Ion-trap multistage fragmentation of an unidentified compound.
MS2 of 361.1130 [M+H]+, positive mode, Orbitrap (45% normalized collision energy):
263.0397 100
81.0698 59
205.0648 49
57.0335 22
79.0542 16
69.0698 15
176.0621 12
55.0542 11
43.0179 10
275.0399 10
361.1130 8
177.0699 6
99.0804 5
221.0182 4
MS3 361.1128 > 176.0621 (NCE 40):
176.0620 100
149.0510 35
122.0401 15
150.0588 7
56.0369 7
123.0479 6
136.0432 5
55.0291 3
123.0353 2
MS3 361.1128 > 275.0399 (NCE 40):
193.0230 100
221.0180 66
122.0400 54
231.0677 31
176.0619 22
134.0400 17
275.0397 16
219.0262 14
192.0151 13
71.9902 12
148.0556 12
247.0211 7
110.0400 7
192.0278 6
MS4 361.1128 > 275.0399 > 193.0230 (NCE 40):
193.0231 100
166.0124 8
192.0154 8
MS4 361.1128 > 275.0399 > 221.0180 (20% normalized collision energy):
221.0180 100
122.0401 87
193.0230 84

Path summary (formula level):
C17H18FN4O2S+ -(C5H10O)-> C12H8FN4OS+ -(C2H2N2)-> C10H6FN2OS+
{"formula": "C17H17FN4O2S", "smiles": "n1nc2c(=O)n(-c3ccc(F)cc3)ccn2c1SCC1CCCOC1"}
